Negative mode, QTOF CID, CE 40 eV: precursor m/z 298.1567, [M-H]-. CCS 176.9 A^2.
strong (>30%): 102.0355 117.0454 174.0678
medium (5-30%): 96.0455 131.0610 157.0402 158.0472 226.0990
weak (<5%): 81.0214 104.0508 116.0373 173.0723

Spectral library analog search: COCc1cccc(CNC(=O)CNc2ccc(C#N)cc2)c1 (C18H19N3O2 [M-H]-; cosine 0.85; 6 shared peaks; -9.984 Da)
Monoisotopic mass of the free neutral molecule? 299.1634
Formula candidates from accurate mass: C8H23FN7O2P (+1.6 ppm), C14H22FN3O3 (-1.8 ppm), C17H21N3O2 (+2.0 ppm), C15H26NO3P (-3.5 ppm), C16H26ClNO2 (-4.1 ppm); 22 CHNOPSFCl formulas within 10 ppm
Chemical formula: C17H21N3O2
Assigned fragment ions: 174.0678 C9H8N3O-; 131.0610 C8H7N2-; 117.0454 C7H5N2-; 102.0355 C7H4N-; 96.0455 C5H6NO-
Structure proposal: C=CCC1(NC(=O)CNc2ccc(C#N)cc2)CCOCC1
